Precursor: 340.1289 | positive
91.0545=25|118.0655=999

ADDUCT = [M+H]+
CANDIDATE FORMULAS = C18H17N3O4 (-0.8 ppm), C10H21N5O6S (+1.1 ppm), C19H18FN3S (+3.2 ppm), C12H26N3O2PS2 (+3.6 ppm); 31 CHNOPSFCl formulas within 5 ppm
FORMULA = C18H17N3O4
SMILES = CNC(=O)C1Cc2ccccc2N1C(=O)Nc1ccc2c(c1)OCO2
INSTRUMENT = Orbitrap ID-X
COLLISION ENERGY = NCE 60%
